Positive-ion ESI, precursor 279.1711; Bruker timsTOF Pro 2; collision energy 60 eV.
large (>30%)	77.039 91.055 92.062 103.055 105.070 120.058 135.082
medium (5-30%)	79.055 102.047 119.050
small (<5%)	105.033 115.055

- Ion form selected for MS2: [M+H]+
- Which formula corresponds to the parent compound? C15H22N2O3
- Propose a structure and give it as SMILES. COc1cc(CN2CCOC(C)C2C(N)=O)ccc1C
